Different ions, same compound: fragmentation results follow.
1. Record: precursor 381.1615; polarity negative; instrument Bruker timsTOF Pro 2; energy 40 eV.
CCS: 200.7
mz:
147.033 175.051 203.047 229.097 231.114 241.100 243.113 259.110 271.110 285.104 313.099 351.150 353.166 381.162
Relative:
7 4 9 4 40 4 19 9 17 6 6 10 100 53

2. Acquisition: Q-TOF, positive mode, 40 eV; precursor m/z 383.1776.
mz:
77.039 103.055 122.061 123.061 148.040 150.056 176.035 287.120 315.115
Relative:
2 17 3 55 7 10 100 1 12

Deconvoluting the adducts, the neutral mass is 382.1688 from 381.1615 as [M-H]-; 382.1703 from 383.1776 as [M+H]+.
1. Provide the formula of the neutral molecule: C22H23FN2O3
2. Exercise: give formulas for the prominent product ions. from the [M-H]- precursor, 353.166 C21H22FN2O2-; 351.150 C21H20FN2O2-; 271.110 C15H15N2O3-; 243.113 C14H15N2O2-; 231.114 C13H15N2O2-
3. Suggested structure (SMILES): O=C1COc2cc(C(=O)N(CCc3ccc(F)cc3)C3CCCC3)ccc2N1
4. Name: N-cyclopentyl-N-[2-(4-fluorophenyl)ethyl]-3-oxo-3,4-dihydro-2H-1,4-benzoxazine-7-carboxamide
